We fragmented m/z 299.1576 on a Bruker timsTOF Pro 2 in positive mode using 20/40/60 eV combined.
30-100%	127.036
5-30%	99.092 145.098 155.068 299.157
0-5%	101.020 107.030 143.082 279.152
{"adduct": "[M+H]+", "formula": "C15H20F2N2O2", "smiles": "c1(F)cc(F)ccc1C(CC)N1CCN(CC(=O)O)CC1"}
